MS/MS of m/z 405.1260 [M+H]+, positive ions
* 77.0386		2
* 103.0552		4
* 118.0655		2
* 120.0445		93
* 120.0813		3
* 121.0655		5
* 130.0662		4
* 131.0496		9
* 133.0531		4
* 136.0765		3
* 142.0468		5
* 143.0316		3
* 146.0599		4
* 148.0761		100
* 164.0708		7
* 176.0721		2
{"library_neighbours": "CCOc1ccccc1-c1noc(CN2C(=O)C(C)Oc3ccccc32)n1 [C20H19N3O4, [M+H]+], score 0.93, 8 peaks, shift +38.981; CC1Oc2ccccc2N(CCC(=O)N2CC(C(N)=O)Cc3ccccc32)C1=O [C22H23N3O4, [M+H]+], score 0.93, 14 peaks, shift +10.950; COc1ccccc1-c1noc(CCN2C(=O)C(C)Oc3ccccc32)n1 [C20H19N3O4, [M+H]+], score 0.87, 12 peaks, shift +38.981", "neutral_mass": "404.1184", "formula": "C20H18F2N2O5", "smiles": "c12ccccc1OC(C)C(=O)N2CCC(=O)NC(C(=O)O)c1ccc(F)cc1F", "instrument": "Bruker timsTOF Pro 2", "collision_energy": "60 eV", "ccs": "193.6"}
